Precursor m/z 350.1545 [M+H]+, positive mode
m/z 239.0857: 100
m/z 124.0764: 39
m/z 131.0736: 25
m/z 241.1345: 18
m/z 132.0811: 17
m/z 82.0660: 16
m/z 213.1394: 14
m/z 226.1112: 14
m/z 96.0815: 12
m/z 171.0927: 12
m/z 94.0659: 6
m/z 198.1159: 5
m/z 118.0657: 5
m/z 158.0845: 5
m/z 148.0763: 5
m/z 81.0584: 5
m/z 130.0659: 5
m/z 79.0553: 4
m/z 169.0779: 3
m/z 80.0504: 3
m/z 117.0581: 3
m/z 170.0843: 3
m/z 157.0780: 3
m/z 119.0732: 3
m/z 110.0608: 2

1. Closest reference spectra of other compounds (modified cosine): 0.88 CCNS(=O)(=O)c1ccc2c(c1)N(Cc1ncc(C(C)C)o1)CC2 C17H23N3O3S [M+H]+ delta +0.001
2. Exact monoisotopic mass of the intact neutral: 349.1460
3. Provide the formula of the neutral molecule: C17H23N3O3S
4. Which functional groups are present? aniline nitrogen, sulfonamide, benzene ring
5. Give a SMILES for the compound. CC(C)c1cnc(CN2CCc3ccc(S(=O)(=O)N(C)C)cc32)o1
6. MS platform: Bruker timsTOF Pro 2
7. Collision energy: 40 eV
8. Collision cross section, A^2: 180.9
